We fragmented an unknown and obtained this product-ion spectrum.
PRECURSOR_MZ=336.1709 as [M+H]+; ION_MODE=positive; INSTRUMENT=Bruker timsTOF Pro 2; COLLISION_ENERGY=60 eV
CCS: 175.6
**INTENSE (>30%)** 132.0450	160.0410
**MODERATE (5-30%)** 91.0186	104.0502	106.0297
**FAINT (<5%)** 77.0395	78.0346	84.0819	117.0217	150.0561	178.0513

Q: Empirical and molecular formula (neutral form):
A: C20H21N3O2
Q: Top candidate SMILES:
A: Cc1nc2c(C(=O)N3CCCC(Nc4ccccc4)C3)cccc2o1
